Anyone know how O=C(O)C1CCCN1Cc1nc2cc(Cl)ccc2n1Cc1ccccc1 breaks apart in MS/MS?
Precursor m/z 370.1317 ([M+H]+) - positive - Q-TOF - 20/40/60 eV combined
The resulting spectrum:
High (above 30% of base peak): 255.069 [C15H12ClN2+],370.132 [C20H21ClN3O2+]
Mid (5-30%): 91.055 [C7H7+],100.076 [C5H10NO+],128.071 [C6H10NO2+],218.085,219.092 [C15H11N2+],220.099 [C15H12N2+],240.046,243.069 [C14H12ClN2+],253.054 [C15H10ClN2+],324.127 [C19H19ClN3+]
Low (below 5%): 70.066 [C4H8N+]
Collision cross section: 187.6
